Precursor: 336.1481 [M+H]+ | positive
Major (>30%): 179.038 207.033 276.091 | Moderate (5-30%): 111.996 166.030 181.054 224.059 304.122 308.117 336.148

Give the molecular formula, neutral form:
C17H22ClN3O2
Q: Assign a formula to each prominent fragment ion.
308.117 C15H19ClN3O2+; 304.122 C16H19ClN3O+; 276.091 C14H15ClN3O+; 224.059 C10H11ClN3O+; 207.033 C10H8ClN2O+; 181.054 C9H10ClN2+; 179.038 C9H8ClN2+
What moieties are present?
amide; methoxy; pyridine; imidazole; aryl chloride
Molecular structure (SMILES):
CCc1nc2ccc(Cl)cn2c1C(=O)NC(C)C1(OC)CCC1
Instrument:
Bruker timsTOF Pro 2
Energy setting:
40 eV
CCS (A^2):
182.0
